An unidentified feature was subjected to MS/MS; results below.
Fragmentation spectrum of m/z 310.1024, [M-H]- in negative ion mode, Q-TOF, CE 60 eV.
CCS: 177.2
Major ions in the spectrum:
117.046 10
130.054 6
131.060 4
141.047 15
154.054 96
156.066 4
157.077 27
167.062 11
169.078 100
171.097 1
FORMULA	C17H17N3OS
SMILES	O=C(Cn1c(C2CC2)nc2ccccc21)NCc1ccsc1
